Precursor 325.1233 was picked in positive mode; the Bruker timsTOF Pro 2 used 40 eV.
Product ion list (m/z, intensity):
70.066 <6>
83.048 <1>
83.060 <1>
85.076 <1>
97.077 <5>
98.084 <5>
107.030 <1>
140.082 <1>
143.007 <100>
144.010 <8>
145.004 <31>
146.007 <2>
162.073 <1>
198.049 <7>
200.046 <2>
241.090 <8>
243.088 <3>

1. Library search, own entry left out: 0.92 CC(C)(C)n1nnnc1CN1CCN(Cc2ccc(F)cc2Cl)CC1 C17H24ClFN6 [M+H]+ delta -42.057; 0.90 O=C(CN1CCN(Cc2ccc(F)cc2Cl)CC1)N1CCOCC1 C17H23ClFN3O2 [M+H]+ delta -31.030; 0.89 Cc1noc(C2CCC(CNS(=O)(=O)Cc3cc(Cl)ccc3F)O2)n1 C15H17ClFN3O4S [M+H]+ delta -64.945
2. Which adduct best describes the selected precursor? [M+H]+
3. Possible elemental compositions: C15H18ClFN4O (+2.2 ppm), C23H16O2 (+3.1 ppm), C16H13FN6O (+7.8 ppm); 57 CHNOPSFCl formulas within 10 ppm
4. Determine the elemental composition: C15H18ClFN4O
5. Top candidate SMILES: Cc1nc(CN2CCN(Cc3ccc(F)cc3Cl)CC2)no1
